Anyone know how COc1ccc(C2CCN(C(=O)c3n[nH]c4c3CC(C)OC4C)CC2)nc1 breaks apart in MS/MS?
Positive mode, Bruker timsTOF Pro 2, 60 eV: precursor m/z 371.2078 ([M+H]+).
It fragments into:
Tall [30-100%]	135.0562, 176.1081
Medium [5-30%]	136.0768, 161.0845, 179.0827, 193.1351
Short [0-5%]	77.0393, 80.0501, 133.0527, 133.0896, 147.0691, 148.0766, 160.0768, 191.1196
Collision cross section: 190.9
